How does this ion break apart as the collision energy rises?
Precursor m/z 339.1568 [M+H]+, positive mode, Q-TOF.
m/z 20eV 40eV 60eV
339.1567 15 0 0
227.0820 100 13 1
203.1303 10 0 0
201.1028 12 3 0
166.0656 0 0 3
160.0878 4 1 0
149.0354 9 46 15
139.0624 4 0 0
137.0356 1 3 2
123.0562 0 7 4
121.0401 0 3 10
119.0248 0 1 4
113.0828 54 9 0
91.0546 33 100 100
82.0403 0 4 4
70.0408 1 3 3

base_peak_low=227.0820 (C13H11N2O2+); base_peak_high=91.0546 (C7H7+)
Q: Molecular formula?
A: C17H18N6O2
Q: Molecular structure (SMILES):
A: CN(Cc1nnc[nH]1)C(=O)Nc1ccnc(OCc2ccccc2)c1
Q: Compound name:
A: 1-[2-(benzyloxy)pyridin-4-yl]-3-methyl-3-[(4H-1,2,4-triazol-3-yl)methyl]urea
